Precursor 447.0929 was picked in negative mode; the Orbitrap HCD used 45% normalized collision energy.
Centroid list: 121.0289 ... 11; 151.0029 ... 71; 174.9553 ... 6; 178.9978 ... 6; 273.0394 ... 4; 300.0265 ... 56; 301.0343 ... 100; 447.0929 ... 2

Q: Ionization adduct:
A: [M-H]-
Q: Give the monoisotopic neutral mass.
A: 448.1006
Q: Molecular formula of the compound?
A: C21H20O11
Q: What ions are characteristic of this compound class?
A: 151.0029 = flavonoid A-ring RDA ion (1,3A-)
Q: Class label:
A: Phenylpropanoids and polyketides > Flavonoids
Q: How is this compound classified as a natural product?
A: Shikimates and Phenylpropanoids; Flavonoids
Q: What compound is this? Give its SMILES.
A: CC1OC(Oc2cc(O)c3c(=O)c(O)c(-c4ccc(O)c(O)c4)oc3c2)C(O)C(O)C1O
Q: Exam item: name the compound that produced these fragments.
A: Vincetoxicoside B
Q: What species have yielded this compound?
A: Hypericum japonicum, Arabidopsis thaliana
